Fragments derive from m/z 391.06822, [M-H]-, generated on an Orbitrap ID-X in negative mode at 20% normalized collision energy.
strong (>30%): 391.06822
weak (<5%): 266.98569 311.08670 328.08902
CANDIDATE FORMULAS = C17H14F2N4O3S (+0.1 ppm), C17H20ClF2O4P (-0.2 ppm), C13H17ClF4N2O5 (-1.8 ppm); 99 CHNOPSFCl formulas within 5 ppm
FORMULA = C17H14F2N4O3S
SMILES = NS(=O)(=O)Cc1ccc(C(=O)Nc2cc(-c3cc(F)cc(F)c3)[nH]n2)cc1
